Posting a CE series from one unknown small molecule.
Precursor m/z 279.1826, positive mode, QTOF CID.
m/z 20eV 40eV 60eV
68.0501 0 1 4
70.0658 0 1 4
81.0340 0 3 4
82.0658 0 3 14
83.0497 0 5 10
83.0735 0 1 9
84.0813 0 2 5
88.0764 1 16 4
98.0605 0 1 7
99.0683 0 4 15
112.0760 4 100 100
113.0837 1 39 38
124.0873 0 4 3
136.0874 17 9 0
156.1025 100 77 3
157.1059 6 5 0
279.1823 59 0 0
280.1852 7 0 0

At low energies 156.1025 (C8H14NO2+) dominates the spectrum; 112.0760 (C6H10NO+) does so at high energies.
Which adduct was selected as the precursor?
[M+H]+
Deduce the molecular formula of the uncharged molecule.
C14H22N4O2
Please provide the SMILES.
Cn1c(CN2CCOCC23CCOC3)nnc1C1CC1
